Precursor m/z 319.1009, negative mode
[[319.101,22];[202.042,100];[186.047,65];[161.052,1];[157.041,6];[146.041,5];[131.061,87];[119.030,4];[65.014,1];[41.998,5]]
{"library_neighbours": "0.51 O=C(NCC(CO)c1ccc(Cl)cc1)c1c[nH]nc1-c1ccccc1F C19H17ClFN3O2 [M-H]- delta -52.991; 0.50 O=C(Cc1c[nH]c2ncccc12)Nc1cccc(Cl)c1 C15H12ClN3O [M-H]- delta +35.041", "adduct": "[M-H]-", "candidate_formulas": "C9H22ClFN4O3S (-1.1 ppm), C18H13FN4O (+2.6 ppm), C10H14F6N4O (+3.1 ppm); 32 CHNOPSFCl formulas within 5 ppm", "formula": "C18H13FN4O", "fragments": "157.041 C9H5N2O-, 146.041 C9H5FN-, 131.061 C8H7N2-", "rdbe": "14", "smiles": "Cc1ccccc1-c1noc(-c2cc(-c3ccc(F)cc3)n[nH]2)n1", "instrument": "Orbitrap ID-X", "collision_energy": "NCE 45%"}
